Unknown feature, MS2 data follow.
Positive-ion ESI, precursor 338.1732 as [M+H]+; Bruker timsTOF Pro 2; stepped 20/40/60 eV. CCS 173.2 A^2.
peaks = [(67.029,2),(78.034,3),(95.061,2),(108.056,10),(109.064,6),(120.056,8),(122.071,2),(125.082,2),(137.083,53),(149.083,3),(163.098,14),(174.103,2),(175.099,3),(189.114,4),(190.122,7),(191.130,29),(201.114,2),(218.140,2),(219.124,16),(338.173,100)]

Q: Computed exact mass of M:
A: 337.1651
Q: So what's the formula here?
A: C17H19N7O
Q: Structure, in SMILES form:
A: Cc1cc(N2CCC(c3nc(-c4ccccn4)no3)CC2)nc(N)n1
